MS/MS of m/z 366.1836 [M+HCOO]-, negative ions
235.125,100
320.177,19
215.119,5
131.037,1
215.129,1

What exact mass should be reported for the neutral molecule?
321.1853
Deduce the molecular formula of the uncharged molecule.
C17H24FN3O2
Molecular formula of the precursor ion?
C18H25FN3O4-
What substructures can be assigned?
amide; urea; benzene ring; piperidine; aryl fluoride
Molecular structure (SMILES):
CC(C)NC(=O)N1CCCC(C(=O)NCc2ccccc2F)C1
Instrument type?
Bruker timsTOF Pro 2
Which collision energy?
20 eV
Collision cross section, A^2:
187.7
